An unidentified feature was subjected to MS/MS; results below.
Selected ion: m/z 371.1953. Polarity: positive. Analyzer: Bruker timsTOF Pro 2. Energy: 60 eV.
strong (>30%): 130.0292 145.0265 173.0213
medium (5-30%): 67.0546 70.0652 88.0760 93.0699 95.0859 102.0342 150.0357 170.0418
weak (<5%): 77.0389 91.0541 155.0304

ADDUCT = [M+H]+
PRECURSOR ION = C19H26F3N2O2+
FRAGMENTS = 173.0213 C8H4F3O+; 145.0265 C7H4F3+; 130.0292 C8H4NO+; 95.0859 C7H11+; 88.0760 C4H10NO+
FORMULA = C19H25F3N2O2
RDBE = 7
GROUPS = amide, tertiary amine, benzene ring, morpholine, trifluoromethyl
SMILES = O=C(NCC1(N2CCOCC2)CCCCC1)c1ccccc1C(F)(F)F
NAME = N-{[1-(morpholin-4-yl)cyclohexyl]methyl}-2-(trifluoromethyl)benzamide
